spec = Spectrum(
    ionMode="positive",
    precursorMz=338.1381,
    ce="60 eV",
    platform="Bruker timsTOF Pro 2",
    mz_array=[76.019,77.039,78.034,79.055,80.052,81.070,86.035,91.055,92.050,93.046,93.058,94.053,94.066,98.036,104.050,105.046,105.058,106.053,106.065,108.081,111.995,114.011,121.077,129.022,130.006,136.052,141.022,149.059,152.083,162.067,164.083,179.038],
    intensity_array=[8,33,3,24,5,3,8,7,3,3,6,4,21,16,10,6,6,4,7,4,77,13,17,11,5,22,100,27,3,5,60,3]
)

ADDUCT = [M+H]+
FORMULA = C15H20ClN5O2
SMILES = n1(CC)c(C2CC(O)C(CNc3ccc(Cl)cn3)C2)n[nH]c1=O
